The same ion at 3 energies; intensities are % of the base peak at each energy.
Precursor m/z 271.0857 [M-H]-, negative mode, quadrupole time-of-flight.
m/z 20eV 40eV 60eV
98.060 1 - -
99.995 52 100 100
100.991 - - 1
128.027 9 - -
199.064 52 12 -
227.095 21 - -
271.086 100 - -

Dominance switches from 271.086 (C12H16ClN2O3-) to 99.995 (C4H3ClN-) across the collision energy range.
fragments	227.095 C11H16ClN2O-; 199.064 C9H12ClN2O-; 99.995 C4H3ClN-
formula	C12H17ClN2O3
smiles	CCn1cc(Cl)cc1C(=O)NC(C(=O)O)C(C)C
